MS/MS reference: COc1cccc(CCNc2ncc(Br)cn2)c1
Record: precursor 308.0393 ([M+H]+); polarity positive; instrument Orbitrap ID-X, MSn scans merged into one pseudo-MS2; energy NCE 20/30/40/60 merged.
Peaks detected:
strong (>30%): 135.080 [C9H11O+] 105.070 [C8H9+] 79.054 [C6H7+] 77.038 [C6H5+] 103.054 [C8H7+] 91.054 [C7H7+]
medium (5-30%): 95.049 [C6H7O+] 308.039 [C13H15BrN3O+] 51.023 105.045 [C6H5N2+] 120.057 [C8H8O+] 185.966 [C5H5BrN3+]
weak (<5%): 92.062 [C7H8+] 53.039 65.039 [C5H5+] 78.046 [C6H6+]
